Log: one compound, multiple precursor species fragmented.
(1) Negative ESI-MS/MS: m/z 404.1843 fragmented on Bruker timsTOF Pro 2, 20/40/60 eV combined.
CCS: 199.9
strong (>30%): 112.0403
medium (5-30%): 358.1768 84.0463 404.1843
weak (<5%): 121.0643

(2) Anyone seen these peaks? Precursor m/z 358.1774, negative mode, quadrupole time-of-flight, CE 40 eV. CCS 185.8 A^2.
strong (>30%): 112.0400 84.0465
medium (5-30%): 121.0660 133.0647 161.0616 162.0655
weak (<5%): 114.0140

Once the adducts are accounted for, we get 359.1861 from 404.1843 as [M+HCOO]-, 359.1847 from 358.1774 as [M-H]-.
FORMULA	C19H25N3O4
FRAGMENTS	from the [M+HCOO]- precursor, 358.1768 C19H24N3O4-, 112.0403 C5H6NO2-, 84.0463 C4H6NO-
SMILES	N1(C2CN(C(=O)COc3cc(C)cc(C)c3)C2)CC(C(=O)NC)CC1=O
NAME	1-{1-[2-(3,5-dimethylphenoxy)acetyl]azetidin-3-yl}-N-methyl-5-oxopyrrolidine-3-carboxamide
